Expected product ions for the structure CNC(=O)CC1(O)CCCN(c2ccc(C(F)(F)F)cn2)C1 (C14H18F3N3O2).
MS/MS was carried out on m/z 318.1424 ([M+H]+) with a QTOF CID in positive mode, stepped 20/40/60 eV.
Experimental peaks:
pic 146.0221 / 25.6 [C6H3F3N+]
pic 175.0485 / 42.9 [C7H6F3N2+]
pic 241.0953 / 100.0 [C12H12F3N2+]
pic 260.1199 / 21.9 [C14H15FN3O+]
pic 280.1262 / 42.5
pic 300.1322 / 57.1 [C14H17F3N3O+]
pic 318.1428 / 87.6 [C14H19F3N3O2+]
